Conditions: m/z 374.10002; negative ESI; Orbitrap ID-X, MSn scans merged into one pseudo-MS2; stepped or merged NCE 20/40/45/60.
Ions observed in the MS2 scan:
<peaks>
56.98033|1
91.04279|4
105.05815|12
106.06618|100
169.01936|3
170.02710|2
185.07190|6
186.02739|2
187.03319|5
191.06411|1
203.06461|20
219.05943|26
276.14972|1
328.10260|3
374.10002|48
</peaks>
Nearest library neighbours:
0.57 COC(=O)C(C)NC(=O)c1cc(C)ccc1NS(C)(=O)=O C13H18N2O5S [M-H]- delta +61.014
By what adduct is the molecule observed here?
[M-H]-
Formula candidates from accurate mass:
C18H21N3O2S2 (-0.6 ppm), C13H13F4N7O2 (+1.6 ppm), C12H24Cl2FN5OS (+2.7 ppm); 55 CHNOPSFCl formulas within 5 ppm
So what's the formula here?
C18H21N3O2S2
Write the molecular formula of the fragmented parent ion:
C18H20N3O2S2-
RDBE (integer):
10
Please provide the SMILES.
Cc1cccc(NS(=O)(=O)c2c(C)sc(C)c2-c2n[nH]c(C)c2C)c1
Library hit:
4-(3,4-DIMETHYL-1H-PYRAZOL-5-YL)-2,5-DIMETHYL-N-(3-METHYLPHENYL)THIOPHENE-3-SULFONAMIDE
